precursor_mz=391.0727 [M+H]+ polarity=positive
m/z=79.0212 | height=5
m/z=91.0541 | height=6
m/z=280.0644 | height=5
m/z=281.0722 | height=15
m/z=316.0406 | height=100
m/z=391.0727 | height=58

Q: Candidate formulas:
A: C13H12F6N2O5 (+1.0 ppm), C18H16Cl2N4O2 (+1.0 ppm), C9H11F5N8O2S (+2.2 ppm), C15H20FN2O3PS2 (+4.4 ppm); 106 CHNOPSFCl formulas within 5 ppm
Q: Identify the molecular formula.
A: C18H16Cl2N4O2
Q: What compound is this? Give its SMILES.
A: Nc1ccc(-c2cc(Cl)c(Cl)c3[nH]c4c(c23)CN(C(=O)CO)CC4)cn1
Q: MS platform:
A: Orbitrap ID-X
Q: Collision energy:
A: NCE 20
